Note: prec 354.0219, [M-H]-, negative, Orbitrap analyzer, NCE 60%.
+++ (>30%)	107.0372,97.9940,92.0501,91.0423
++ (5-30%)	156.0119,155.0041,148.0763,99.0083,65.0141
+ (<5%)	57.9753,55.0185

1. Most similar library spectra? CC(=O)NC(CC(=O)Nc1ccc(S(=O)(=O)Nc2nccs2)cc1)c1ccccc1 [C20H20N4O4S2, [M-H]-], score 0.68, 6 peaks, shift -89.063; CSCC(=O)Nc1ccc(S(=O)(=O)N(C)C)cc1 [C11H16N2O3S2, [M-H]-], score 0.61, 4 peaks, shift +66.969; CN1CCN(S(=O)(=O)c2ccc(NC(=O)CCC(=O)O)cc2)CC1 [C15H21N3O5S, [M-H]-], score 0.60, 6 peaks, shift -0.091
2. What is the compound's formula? C13H13N3O5S2
3. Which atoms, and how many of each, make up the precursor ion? C13H12N3O5S2-
4. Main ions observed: 156.0119 C6H6NO2S-, 155.0041 C6H5NO2S-, 148.0763 C9H10NO-, 99.0083 C4H3O3-, 97.9940 C3H2N2S-, 92.0501 C6H6N-, 91.0423 C6H5N-, 55.0185 C3H3O-
5. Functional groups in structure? carboxylic acid, amide, sulfonamide, benzene ring, thiazole
6. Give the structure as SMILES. O=C(O)CCC(=O)Nc1ccc(S(=O)(=O)Nc2nccs2)cc1
7. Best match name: succinylsulfathiazole
